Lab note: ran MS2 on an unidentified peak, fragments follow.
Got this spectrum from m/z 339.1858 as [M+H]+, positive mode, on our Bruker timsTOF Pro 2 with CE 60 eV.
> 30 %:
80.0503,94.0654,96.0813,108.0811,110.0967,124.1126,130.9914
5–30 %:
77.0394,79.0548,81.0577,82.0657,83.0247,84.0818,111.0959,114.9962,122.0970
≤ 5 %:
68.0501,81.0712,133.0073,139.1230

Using [M+H]+, the arithmetic 339.1858 - 1.0073 gives 338.1785 Da for M.
Accurate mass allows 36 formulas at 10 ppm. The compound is C16H26N4O2S (+2.6 ppm, 6 rings plus double bonds).
Assign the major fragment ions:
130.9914 C3H3N2O2S+, loss of C13H24N2
124.1126 C8H14N+, loss of C8H13N3O2S
110.0967 C7H12N+, loss of C9H15N3O2S
108.0811 C7H10N+, loss of C9H17N3O2S
96.0813 C6H10N+, loss of C10H17N3O2S
94.0654 C6H8N+, loss of C10H19N3O2S
80.0503 C5H6N+, loss of C11H21N3O2S
Putative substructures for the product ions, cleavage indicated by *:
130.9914 *n1cc(S(*)(=O)=O)cn1
124.1126 *CCC1(C*)CCCN1C
80.0503 *C1(*)CCCN1C
So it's CN1CCCC12CCN(S(=O)(=O)c1cnn(C3CCCC3)c1)C2, which fits C16H26N4O2S.
